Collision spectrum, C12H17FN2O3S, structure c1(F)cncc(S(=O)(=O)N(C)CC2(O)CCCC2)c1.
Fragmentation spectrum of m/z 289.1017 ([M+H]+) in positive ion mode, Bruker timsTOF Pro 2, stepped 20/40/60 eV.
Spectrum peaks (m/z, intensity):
203.029: 100% [C7H8FN2O2S+]
289.102: 93% [C12H18FN2O3S+]
96.025: 54% [C5H3FN+]
97.032: 46%
98.040: 41% [C5H5FN+]
128.107: 27% [C7H14NO+]
110.097: 26% [C7H12N+]
81.070: 22% [C6H9+]
162.002: 22% [C5H5FNO2S+]
114.035: 21%
271.091: 18% [C12H16FN2O2S+]
191.029: 17% [C6H8FN2O2S+]
